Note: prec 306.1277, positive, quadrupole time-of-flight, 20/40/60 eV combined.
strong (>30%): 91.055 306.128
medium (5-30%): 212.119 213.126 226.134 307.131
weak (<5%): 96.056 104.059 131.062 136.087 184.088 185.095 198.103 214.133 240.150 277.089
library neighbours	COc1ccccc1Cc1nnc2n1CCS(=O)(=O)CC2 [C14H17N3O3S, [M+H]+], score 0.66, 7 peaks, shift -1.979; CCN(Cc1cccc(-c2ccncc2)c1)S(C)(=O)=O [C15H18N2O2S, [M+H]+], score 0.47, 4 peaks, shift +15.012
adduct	[M+H]+
formula	C15H19N3O2S
fragments	240.150 C15H18N3+, 226.134 C14H16N3+, 212.119 C13H14N3+, 136.087 C7H10N3+, 91.055 C7H7+
groups	sulfone; benzene ring
smiles	CCC(c1ccccc1)c1nnc2n1CCS(=O)(=O)CC2
